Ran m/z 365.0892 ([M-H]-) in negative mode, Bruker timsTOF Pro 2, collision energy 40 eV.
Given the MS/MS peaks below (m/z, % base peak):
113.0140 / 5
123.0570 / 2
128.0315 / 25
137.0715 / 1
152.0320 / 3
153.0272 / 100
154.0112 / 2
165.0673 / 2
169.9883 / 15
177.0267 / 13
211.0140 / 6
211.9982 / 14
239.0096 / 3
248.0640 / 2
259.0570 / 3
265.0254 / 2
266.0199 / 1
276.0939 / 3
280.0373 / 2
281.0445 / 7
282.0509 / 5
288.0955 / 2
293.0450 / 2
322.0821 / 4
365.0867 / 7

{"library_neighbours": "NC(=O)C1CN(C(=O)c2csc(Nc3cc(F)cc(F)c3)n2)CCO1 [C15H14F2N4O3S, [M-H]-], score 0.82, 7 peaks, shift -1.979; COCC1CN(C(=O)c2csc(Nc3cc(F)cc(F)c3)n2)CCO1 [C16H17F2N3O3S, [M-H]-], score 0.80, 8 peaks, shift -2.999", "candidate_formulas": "C16H16F2N4O2S (+0.7 ppm), C12H18F4O8 (+7.4 ppm), C10H14F3N8O2P (+9.7 ppm); 141 CHNOPSFCl formulas within 10 ppm", "formula": "C16H16F2N4O2S", "fragments": "322.0821 C15H14F2N3OS-, 211.0140 C9H5F2N2S-, 128.0315 C6H4F2N-", "groups": "amide, lactam, aniline nitrogen, benzene ring, thiazole, aryl fluoride", "smiles": "CCN(C(=O)c1csc(Nc2cc(F)cc(F)c2)n1)C1CCNC1=O", "name": "2-[(3,5-difluorophenyl)amino]-N-ethyl-N-(2-oxopyrrolidin-3-yl)-1,3-thiazole-4-carboxamide"}
